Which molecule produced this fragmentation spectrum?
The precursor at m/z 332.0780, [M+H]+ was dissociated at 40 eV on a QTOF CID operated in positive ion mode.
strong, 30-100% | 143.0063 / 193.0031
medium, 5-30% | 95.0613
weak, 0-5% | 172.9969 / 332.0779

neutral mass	331.0699
precursor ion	C14H14ClF3N3O+
fragments	193.0031 C8H5ClF3+
formula	C14H13ClF3N3O
rdbe	8
groups	amide; benzene ring; pyrazole; trifluoromethyl; aryl chloride
smiles	Cn1cc(CC(=O)NC(c2ccc(Cl)cc2)C(F)(F)F)cn1
